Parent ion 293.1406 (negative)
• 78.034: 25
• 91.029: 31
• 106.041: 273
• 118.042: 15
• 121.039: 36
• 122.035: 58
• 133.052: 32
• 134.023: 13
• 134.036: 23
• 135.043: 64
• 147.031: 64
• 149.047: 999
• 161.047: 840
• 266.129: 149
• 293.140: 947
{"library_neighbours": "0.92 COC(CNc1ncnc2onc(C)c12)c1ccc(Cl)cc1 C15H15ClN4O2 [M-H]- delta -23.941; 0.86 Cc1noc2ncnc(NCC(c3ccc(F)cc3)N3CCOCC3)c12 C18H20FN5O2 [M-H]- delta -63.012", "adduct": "[M-H]-", "formula": "C17H18N4O", "fragments": "161.047 C7H5N4O-, 149.047 C6H5N4O-, 106.041 C5H4N3-", "smiles": "Cc1noc2ncnc(NCC3CCCc4ccccc43)c12", "name": "3-methyl-N-[(1,2,3,4-tetrahydronaphthalen-1-yl)methyl]-[1,2]oxazolo[5,4-d]pyrimidin-4-amine", "instrument": "Bruker timsTOF Pro 2", "collision_energy": "20/40/60 eV combined", "ccs": "191.5"}
